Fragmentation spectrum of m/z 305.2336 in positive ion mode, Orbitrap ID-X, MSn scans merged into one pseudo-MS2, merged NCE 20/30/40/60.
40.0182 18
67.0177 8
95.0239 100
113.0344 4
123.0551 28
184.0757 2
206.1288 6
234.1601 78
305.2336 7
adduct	[M+H]+
candidate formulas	C17H28N4O (0.0 ppm), C17H36S2 (+1.6 ppm), C14H29FN4O2 (-3.7 ppm), C16H32O5 (+4.4 ppm)
formula	C17H28N4O
precursor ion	C17H29N4O+
fragments	234.1601 C13H20N3O+, 123.0551 C6H7N2O+, 95.0239 C4H3N2O+, 67.0177 C4H3O+, 40.0182 C2H2N+
smiles	CCn1nccc1C(=O)N1CCCCC1CCN1CCCC1
name	1-(1-ETHYL-1H-PYRAZOLE-5-CARBONYL)-2-[2-(PYRROLIDIN-1-YL)ETHYL]PIPERIDINE
